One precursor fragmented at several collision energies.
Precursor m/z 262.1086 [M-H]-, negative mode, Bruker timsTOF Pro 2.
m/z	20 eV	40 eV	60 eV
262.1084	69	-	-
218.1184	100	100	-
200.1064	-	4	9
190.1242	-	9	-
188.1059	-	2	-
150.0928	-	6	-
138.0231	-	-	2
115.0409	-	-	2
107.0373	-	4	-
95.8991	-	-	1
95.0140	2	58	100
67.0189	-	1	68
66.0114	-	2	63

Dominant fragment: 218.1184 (C13H16NO2-) at low energy, 95.0140 (C5H3O2-) at high energy.
formula	C14H17NO4
smiles	O=C(O)C1CC2CCCCC2N1C(=O)c1ccco1
